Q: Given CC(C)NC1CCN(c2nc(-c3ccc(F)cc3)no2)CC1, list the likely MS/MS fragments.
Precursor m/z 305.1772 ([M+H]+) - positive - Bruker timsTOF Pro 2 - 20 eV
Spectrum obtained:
+++, above 30% of base peak at m/z 84.081, 127.087, 141.103, 163.031, 305.178.
++, 5-30% at m/z 99.056, 110.060, 124.112, 169.134, 246.104.
+, below 5% at m/z 72.081, 82.065, 137.051, 263.131.
Collision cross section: 174.1
